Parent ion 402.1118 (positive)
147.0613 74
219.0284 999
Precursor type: [M+H]+. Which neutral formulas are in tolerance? C20H20FN3OS2 (+3.3 ppm), C17H24NO6PS (-4.2 ppm), C15H15N9O3S (+6.6 ppm), C15H23Cl2F2N3O3 (-9.8 ppm); 175 CHNOPSFCl formulas within 10 ppm. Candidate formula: C20H20FN3OS2. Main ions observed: 219.0284 C12H8FOS+. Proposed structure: Cc1cnc(N2CCN(C(=O)c3cc(C)c(-c4ccc(F)cc4)s3)CC2)s1. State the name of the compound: 1-[5-(4-fluorophenyl)-4-methylthiophene-2-carbonyl]-4-(5-methyl-1,3-thiazol-2-yl)piperazine. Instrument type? Bruker timsTOF Pro 2. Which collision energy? 40 eV. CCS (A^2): 195.8.
